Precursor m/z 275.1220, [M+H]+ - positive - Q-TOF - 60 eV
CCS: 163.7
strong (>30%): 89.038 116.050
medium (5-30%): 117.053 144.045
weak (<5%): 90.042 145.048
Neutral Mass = 274.1140
Precursor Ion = C15H19N2OS+
Fragments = 144.045 C9H6NO+; 116.050 C8H6N+
Formula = C15H18N2OS
Groups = amide; thioether; benzene ring; indole
Smiles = C1(C)SCCN(C(=O)c2ccc3cc[nH]c3c2)C1C
Name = 6-(2,3-dimethylthiomorpholine-4-carbonyl)-1H-indole
